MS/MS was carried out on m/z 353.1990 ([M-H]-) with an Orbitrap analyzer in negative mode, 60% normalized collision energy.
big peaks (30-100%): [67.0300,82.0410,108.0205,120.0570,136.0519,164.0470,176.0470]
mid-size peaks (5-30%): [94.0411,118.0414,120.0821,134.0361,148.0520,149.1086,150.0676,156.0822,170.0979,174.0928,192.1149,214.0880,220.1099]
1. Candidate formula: C20H26N4O2
2. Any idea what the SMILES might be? Cc1cccc(N2CC(C(=O)Nc3ccnn3C(C)(C)C)CC2=O)c1C
